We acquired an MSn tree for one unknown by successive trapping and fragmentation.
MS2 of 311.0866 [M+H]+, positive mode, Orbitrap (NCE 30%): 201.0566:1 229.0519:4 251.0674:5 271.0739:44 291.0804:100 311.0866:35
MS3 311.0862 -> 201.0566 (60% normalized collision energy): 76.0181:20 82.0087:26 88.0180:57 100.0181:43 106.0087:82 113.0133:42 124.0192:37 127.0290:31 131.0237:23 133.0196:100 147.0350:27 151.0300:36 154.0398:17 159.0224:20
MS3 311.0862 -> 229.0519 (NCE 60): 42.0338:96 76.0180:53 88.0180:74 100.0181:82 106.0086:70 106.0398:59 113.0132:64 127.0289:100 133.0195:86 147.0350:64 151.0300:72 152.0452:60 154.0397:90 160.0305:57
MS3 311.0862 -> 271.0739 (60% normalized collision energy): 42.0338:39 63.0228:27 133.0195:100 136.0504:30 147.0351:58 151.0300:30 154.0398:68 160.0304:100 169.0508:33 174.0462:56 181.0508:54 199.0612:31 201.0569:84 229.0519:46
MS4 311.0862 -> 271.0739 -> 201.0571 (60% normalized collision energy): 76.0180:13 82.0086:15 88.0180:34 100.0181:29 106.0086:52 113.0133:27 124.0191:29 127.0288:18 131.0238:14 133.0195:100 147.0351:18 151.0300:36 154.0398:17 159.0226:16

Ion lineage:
C12H10F3N6O+ -(F2H2)-> C12H8FN6O+
1. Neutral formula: C12H9F3N6O
2. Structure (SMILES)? Cn1cc(NC(=O)c2ccc3nncn3c2)c(C(F)(F)F)n1
